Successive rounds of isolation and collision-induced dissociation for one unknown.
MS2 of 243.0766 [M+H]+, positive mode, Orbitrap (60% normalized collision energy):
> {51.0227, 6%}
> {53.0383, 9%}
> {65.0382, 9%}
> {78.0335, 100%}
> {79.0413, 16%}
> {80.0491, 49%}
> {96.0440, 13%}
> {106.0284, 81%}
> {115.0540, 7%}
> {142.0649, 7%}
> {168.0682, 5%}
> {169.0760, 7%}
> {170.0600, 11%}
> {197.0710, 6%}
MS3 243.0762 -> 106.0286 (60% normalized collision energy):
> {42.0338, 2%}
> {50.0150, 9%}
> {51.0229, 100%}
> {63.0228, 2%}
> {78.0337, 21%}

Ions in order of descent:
C13H11N2O3+ -(C7H7NO2)-> C6H4NO+
- Chemical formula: C13H10N2O3
- Can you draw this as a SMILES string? O=C(O)c1cccc(NC(=O)c2cccnc2)c1
